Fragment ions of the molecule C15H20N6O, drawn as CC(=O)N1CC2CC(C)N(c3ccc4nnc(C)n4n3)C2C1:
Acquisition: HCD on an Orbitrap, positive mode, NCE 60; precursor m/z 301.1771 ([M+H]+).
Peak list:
MAJOR (over 30%):
68.0491 [C4H6N+],96.0804 [C6H10N+],110.0960 [C7H12N+],135.0662 [C6H7N4+],150.0771 [C6H8N5+],176.0928 [C8H10N5+],242.1400 [C13H16N5+],259.1666 [C13H19N6+]
MODERATE (5 to 30%):
82.0647 [C5H8N+],93.0695 [C7H9+],108.0804 [C7H10N+],301.1774 [C15H21N6O+]
